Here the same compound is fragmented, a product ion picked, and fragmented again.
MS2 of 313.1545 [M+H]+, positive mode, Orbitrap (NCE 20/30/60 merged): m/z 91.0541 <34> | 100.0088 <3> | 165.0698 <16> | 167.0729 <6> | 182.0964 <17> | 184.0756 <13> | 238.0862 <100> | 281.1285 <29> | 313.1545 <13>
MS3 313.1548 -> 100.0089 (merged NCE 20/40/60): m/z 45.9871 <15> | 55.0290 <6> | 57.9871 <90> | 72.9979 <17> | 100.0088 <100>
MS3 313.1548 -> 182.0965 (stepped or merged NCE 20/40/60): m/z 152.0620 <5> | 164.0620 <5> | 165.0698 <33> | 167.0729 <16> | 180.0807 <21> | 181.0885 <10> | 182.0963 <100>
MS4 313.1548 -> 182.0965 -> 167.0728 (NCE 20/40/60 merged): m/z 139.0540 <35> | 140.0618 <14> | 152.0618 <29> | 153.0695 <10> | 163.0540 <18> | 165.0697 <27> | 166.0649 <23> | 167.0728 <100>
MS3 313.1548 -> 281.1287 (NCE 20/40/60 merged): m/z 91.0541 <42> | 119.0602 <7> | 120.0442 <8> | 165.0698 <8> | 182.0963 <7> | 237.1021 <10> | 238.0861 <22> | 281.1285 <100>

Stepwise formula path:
C18H21N2O3+ -(C5H9NO3)-> C13H12N+ -(CH3)-> C12H9N+
C18H21N2O3+ -(CH4O)-> C17H17N2O2+
Proposed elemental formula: C18H20N2O3
Proposed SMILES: C(CNC(=O)c1cccc(NC(=O)Cc2ccccc2)c1)OC
